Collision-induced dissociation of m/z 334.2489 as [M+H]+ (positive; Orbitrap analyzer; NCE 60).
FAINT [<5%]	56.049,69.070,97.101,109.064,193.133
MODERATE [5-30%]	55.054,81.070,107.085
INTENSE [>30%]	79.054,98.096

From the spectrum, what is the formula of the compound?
C19H31N3O2
Elemental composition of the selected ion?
C19H32N3O2+
Major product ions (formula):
107.085 C8H11+; 98.096 C6H12N+; 81.070 C6H9+; 79.054 C6H7+; 55.054 C4H7+
What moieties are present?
amide
Q: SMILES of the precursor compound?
CC(C)c1noc(C2(NC(=O)CCC3CCCC3)CCCCC2)n1
